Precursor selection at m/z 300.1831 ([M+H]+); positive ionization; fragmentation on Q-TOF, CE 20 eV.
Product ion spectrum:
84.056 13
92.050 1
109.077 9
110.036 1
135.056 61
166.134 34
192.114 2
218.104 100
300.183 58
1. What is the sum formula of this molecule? C16H21N5O
2. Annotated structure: C1CCCC(n2nccc2NC(=O)NCc2ccncc2)C1
